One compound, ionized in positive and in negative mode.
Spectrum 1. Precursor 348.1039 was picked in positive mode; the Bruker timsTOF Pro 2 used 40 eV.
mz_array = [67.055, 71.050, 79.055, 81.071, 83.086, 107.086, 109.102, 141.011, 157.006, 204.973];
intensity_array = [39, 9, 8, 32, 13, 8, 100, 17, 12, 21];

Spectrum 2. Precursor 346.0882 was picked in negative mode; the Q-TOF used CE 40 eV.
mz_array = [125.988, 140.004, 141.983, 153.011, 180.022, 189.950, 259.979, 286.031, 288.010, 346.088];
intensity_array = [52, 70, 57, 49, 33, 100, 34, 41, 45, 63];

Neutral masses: 347.0966 from 348.1039 as [M+H]+, 347.0955 from 346.0882 as [M-H]-.
Formula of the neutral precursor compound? C15H22ClNO4S. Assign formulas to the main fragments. from the [M-H]- precursor, 288.010 C11H11ClNO4S-, 286.031 C12H13ClNO3S-, 259.979 C9H7ClNO4S-, 189.950 C6H3ClO3S-. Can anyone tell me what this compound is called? 3-chloro-4-methoxy-N-[2-(propan-2-yl)oxan-4-yl]benzene-1-sulfonamide. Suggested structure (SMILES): COc1ccc(S(=O)(=O)NC2CCOC(C(C)C)C2)cc1Cl.
